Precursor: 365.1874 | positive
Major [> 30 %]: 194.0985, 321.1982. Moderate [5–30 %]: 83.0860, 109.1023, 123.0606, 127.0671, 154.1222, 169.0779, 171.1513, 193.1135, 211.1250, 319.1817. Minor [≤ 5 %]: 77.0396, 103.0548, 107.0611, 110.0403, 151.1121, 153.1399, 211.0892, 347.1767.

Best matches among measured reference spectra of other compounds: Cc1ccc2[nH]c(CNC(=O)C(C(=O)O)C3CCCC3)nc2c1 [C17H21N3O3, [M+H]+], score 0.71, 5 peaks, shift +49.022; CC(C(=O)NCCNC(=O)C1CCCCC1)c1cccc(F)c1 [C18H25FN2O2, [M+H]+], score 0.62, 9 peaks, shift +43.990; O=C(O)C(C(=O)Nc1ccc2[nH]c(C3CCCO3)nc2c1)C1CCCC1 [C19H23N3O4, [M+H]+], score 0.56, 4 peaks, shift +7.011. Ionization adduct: [M+H]+. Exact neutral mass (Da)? 364.1798. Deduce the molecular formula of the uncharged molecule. C19H25FN2O4. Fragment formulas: 321.1982 C18H26FN2O2+; 319.1817 C18H24FN2O2+; 211.1250 C11H16FN2O+; 194.0985 C11H13FNO+; 193.1135 C11H14FN2+; 169.0779 C8H10FN2O+; 154.1222 C9H16NO+; 83.0860 C6H11+. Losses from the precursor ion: CO2 (carbon dioxide) to 321.1982, CH2O2 (formic acid (or H2O + CO)) to 319.1817. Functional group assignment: carboxylic acid, amide, benzene ring, aryl fluoride. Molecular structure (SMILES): CC(=O)Nc1ccc(F)c(NC(=O)C(C)(CC(=O)O)C2CCCCC2)c1. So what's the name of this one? 3-cyclohexyl-3-[(5-acetamido-2-fluorophenyl)carbamoyl]-3-methylpropanoic acid. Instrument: Bruker timsTOF Pro 2. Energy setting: stepped 20/40/60 eV. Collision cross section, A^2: 193.0.
